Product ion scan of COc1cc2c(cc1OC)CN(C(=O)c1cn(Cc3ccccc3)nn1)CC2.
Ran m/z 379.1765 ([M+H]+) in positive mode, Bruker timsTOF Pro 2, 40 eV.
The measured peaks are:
91.055(100) | 130.066(2) | 146.070(4) | 148.077(4) | 158.061(6) | 160.076(10) | 161.083(6) | 165.091(2) | 176.071(7) | 177.079(11) | 177.092(2) | 192.103(45) | 202.087(3) | 231.113(5)
